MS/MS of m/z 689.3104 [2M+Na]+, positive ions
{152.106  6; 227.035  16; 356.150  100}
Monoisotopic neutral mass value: 333.1601. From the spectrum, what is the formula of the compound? C16H20FN5O2. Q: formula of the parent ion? C32H40F2N10NaO4+. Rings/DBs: 9. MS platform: Bruker timsTOF Pro 2. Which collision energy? 40 eV. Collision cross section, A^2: 256.1.
